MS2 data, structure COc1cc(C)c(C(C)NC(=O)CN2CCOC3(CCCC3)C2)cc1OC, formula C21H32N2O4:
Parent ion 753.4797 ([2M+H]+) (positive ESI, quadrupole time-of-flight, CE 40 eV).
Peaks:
179.107 569 C11H15O2+
225.161 57 C12H21N2O2+
377.244 999 C21H33N2O4+
